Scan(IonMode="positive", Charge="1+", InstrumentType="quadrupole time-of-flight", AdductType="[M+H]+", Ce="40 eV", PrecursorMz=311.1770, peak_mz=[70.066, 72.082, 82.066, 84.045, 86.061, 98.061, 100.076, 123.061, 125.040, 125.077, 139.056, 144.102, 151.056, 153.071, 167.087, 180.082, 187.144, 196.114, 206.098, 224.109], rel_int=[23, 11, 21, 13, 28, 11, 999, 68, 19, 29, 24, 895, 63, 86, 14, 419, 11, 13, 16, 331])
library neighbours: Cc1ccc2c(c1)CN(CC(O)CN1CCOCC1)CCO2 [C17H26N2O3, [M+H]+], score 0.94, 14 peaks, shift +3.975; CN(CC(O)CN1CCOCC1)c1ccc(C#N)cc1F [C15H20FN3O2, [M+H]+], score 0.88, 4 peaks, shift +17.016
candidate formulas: C18H27ClO2 (-0.8 ppm), C16H23FN2O3 (+1.5 ppm), C12H22N8S (+2.9 ppm), C14H23ClN6 (+7.9 ppm), C9H26N8S2 (-7.9 ppm); 25 CHNOPSFCl formulas within 10 ppm
formula: C16H23FN2O3
fragments: 224.109 C12H15FNO2+; 180.082 C10H11FNO+; 153.071 C9H10FO+; 151.056 C9H8FO+; 144.102 C7H14NO2+; 123.061 C8H8F+; 100.076 C5H10NO+
diagnostic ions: 100.076 = methylene-morpholinium
rdbe: 6
smiles: OC(CN1CCOCC1)CN1CCOc2cccc(F)c2C1
name: 1-(6-fluoro-2,3,4,5-tetrahydro-1,4-benzoxazepin-4-yl)-3-(morpholin-4-yl)propan-2-ol
